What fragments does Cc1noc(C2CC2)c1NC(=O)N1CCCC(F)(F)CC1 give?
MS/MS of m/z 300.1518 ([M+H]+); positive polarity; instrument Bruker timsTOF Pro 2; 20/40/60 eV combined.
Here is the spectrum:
(77.039,0.14),(79.055,0.24) (C6H7+),(99.061,0.30) (C6H8F+),(100.058,0.07) (C5H7FN+),(136.094,0.12) (C6H12F2N+),(142.067,0.29) (C7H9FNO+),(162.073,1.00) (C7H10F2NO+),(165.066,0.09) (C8H9N2O2+).
Collision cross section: 168.7
